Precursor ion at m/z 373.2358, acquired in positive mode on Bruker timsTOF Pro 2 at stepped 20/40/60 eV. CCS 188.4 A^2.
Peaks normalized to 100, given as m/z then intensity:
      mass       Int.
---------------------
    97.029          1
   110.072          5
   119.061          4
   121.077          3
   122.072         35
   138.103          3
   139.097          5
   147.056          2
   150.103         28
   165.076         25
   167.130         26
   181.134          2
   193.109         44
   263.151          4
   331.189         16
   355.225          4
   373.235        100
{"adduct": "[M+H]+", "formula": "C19H28N6O2", "smiles": "n1(C(C)C)nccc1C1OCCC1C(=O)NCc1nnc(C2CCC2)n1C"}
